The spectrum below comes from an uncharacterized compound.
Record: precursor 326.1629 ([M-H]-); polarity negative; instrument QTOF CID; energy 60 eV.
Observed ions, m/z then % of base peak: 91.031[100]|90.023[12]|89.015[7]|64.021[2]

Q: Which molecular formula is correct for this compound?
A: C17H21N5O2
Q: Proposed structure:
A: CCn1nccc1C1OCCCC1CNC(=O)c1ccc(C#N)[nH]1
